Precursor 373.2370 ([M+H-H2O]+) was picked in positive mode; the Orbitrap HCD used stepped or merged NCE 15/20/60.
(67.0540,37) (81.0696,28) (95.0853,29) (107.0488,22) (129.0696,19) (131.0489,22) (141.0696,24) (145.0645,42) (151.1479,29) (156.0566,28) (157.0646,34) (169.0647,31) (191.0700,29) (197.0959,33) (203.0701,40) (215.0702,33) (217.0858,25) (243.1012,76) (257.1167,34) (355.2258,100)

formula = C23H34O5
rdbe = 7
smiles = CCCCCC(O)CCC1C(O)CC2Cc3c(cccc3OCC(=O)O)CC21
name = Treprostinil
